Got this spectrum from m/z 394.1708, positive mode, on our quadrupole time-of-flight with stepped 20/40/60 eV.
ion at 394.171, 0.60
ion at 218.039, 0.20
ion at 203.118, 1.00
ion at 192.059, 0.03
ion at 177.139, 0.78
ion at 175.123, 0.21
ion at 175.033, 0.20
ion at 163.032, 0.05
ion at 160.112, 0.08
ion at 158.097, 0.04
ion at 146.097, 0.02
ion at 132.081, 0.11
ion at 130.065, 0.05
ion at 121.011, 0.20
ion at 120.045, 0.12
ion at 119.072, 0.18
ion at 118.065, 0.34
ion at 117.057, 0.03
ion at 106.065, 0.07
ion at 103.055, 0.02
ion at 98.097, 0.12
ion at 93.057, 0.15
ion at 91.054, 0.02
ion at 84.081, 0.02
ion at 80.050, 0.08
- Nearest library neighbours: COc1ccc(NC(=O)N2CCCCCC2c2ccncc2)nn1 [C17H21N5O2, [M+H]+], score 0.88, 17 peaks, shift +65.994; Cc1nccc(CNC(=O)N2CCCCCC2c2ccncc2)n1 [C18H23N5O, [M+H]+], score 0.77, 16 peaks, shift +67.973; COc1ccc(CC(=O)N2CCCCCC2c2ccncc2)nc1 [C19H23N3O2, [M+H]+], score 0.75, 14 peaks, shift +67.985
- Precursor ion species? [M+H]+
- What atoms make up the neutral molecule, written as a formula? C21H23N5OS
- Identify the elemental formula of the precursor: C21H24N5OS+
- In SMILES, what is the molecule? O=C(NCc1nnc(-c2ccccc2)s1)N1CCCCCC1c1ccncc1
- Compound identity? N-[(5-phenyl-1,3,4-thiadiazol-2-yl)methyl]-2-(pyridin-4-yl)azepane-1-carboxamide
